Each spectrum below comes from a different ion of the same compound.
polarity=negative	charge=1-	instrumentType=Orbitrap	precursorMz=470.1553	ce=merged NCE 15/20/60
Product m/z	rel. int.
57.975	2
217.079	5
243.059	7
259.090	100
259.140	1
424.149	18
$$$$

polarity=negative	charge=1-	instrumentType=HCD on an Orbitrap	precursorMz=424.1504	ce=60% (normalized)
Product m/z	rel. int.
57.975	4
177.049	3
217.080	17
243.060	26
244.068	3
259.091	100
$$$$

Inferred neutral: 425.1571 from 470.1553 as [M+HCOO]-; 425.1577 from 424.1504 as [M-H]-
Chemical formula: C23H24FN3O2S
What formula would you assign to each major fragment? from the [M-H]- precursor, 259.091 C14H15N2OS-; 243.060 C13H11N2OS-; 217.080 C12H13N2S-; 177.049 C9H9N2S-
Structure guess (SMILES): CCc1c(C#N)c(SCCC(=O)Nc2ccc(F)cc2)nc2c1C(=O)CC(C)(C)C2
